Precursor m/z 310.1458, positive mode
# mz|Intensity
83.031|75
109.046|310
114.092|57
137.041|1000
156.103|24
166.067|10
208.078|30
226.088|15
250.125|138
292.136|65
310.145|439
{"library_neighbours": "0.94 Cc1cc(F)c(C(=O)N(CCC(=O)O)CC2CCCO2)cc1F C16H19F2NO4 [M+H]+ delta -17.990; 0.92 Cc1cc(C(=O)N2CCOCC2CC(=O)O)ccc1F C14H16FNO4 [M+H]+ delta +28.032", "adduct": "[M+H]+", "candidate_formulas": "C9H20FN7O2S (+0.7 ppm), C11H24ClN5OS (-1.6 ppm), C16H20FNO4 (+2.9 ppm), C19H19NO3 (+6.6 ppm), C13H24FNO4S (-8.0 ppm); 29 CHNOPSFCl formulas within 10 ppm", "formula": "C16H20FNO4", "precursor_ion": "C16H21FNO4+", "fragments": "292.136 C16H19FNO3+; 250.125 C14H17FNO2+; 137.041 C8H6FO+; 114.092 C6H12NO+; 109.046 C7H6F+", "diagnostic_ions": "109.046 = fluorobenzyl", "smiles": "O=C(c1cc(C)ccc1F)N(CCC(=O)O)CC1CCCO1", "instrument": "Bruker timsTOF Pro 2", "collision_energy": "20/40/60 eV combined", "ccs": "167.9"}
